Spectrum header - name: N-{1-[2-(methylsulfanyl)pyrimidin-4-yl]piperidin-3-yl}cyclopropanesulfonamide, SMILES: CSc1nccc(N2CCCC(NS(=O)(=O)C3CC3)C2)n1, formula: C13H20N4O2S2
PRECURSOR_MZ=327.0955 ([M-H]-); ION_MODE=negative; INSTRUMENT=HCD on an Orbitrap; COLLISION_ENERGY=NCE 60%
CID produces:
46.9956	2 CH3S-
61.9700	4 NOS-
63.9618	16 O2S-
64.9697	8 HO2S-
79.9805	32 H2NO2S-
105.0009	26 C3H5O2S-
120.0117	100
125.0170	3
140.0280	17
154.0436	11
166.0435	9
223.1013	13 C10H15N4S-
